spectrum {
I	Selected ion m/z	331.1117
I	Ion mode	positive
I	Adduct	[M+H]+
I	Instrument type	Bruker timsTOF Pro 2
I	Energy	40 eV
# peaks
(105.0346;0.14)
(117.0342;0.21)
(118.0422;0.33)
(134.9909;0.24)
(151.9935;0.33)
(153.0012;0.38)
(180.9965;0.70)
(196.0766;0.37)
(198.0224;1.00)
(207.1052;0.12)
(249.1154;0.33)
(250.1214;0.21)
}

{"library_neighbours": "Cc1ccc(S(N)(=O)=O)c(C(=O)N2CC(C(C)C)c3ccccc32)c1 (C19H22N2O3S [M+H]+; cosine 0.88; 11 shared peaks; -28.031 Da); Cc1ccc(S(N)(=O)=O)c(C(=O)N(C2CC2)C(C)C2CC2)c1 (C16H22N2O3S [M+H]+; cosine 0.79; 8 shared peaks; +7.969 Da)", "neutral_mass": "330.1038", "candidate_formulas": "C17H18N2O3S (+1.8 ppm), C13H17F2N4O2P (-3.9 ppm), C14H17ClF2N4O (-4.5 ppm), C11H19N6O2PS (+5.0 ppm); 74 CHNOPSFCl formulas within 10 ppm", "formula": "C17H18N2O3S", "groups": "amide, sulfonamide, benzene ring", "smiles": "Cc1ccc(S(N)(=O)=O)c(C(=O)N2CCc3c(C)cccc32)c1"}
